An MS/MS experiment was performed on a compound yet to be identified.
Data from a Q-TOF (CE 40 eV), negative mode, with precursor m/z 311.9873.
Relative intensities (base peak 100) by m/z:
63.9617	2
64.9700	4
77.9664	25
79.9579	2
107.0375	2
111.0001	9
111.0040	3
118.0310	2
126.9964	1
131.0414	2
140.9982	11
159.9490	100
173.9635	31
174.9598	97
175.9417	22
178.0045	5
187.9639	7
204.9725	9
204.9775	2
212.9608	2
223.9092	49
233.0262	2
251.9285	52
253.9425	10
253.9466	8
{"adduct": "[M-H]-", "formula": "C10H13Cl2NO4S", "smiles": "COc1c(S(=O)(=O)NCC(C)O)ccc(Cl)c1Cl", "name": "3,4-dichloro-N-(2-hydroxypropyl)-2-methoxybenzene-1-sulfonamide"}
